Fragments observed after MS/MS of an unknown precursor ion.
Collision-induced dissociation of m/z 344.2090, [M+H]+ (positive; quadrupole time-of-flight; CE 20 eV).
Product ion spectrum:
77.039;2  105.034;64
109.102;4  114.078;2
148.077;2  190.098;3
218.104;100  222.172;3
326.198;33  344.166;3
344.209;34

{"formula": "C18H25N5O2", "smiles": "CC1CCC(O)(Cn2nnc(CN(C)C(=O)c3ccccc3)n2)CC1"}
